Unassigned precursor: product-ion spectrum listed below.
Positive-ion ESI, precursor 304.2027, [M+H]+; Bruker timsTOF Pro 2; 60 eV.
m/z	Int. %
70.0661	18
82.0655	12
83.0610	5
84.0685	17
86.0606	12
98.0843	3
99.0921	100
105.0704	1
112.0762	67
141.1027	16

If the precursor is [M+H]+, then M = 304.2027 - 1.0073 = 303.1954 Da.
Formula: C17H25N3O2, +2.5 ppm, RDBE 7 (one of 10 candidates at 10 ppm).
Product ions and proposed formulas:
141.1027 C7H13N2O+, loss of C10H13NO
112.0762 C6H10NO+, loss of C11H16N2O
99.0921 C5H11N2+, loss of C12H15NO2
86.0606 C4H8NO+, loss of C13H18N2O
84.0685 C4H8N2+, loss of C13H18NO2
82.0655 C5H8N+, loss of C12H18N2O2
70.0661 C4H8N+, loss of C13H18N2O2
So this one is 3-(4-acetylpiperazin-1-yl)-N-(2,3-dimethylphenyl)propanamide, C17H25N3O2, with SMILES CC(=O)N1CCN(CCC(=O)Nc2cccc(C)c2C)CC1.
